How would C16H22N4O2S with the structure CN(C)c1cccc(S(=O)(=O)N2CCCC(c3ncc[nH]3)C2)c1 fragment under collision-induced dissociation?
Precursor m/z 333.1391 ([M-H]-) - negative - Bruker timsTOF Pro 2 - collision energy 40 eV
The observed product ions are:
**Big peaks (>30%)** 184.0444 [C8H10NO2S-] / 199.0549 [C8H11N2O2S-]
**Mid-size peaks (5-30%)** 80.0378 [C4H4N2-] / 120.0822 [C8H10N-] / 135.0929 [C8H11N2-] / 150.1034 [C8H12N3-] / 333.1368 [C16H21N4O2S-]
**Small peaks (<5%)** 121.0760 [C7H9N2-]
Ion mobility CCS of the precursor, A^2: 175.8
